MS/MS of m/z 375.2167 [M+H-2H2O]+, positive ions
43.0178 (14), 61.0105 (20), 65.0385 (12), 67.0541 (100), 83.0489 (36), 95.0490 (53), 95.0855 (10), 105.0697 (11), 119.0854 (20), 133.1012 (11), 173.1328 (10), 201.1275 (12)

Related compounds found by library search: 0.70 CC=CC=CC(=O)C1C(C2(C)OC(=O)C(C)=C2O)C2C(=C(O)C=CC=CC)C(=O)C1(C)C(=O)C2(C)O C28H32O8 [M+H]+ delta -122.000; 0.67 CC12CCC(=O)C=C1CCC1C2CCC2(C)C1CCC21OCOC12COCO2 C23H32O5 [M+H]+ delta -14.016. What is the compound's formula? C22H34O7. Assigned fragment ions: 201.1275 C14H17O+, 119.0854 C9H11+, 105.0697 C8H9+, 95.0490 C6H7O+, 83.0489 C5H7O+, 67.0541 C5H7+, 65.0385 C5H5+, 43.0178 C2H3O+. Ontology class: Lipids and lipid-like molecules > Prenol lipids > Triterpenoids. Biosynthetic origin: Terpenoids > Diterpenoids. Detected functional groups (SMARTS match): ester; ketone; alcohol. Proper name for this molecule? forskolin. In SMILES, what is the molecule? C=CC1(C)CC(=O)C2(O)C(C)(O1)C(OC(C)=O)C(O)C1C(C)(C)CCC(O)C12C. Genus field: Plectranthus. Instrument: Orbitrap ID-X. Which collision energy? 60% (normalized).
